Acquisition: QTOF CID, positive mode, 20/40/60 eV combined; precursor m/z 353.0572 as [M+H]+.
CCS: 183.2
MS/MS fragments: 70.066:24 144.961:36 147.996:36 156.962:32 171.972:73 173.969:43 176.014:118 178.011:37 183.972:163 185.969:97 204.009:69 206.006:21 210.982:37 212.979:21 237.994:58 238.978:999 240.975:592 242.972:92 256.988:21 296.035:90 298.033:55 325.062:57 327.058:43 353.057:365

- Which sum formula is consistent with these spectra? C15H14Cl2N4O2
- In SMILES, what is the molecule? CC1CN(C(=O)c2cn(-c3ccc(Cl)c(Cl)c3)cn2)CC(=O)N1
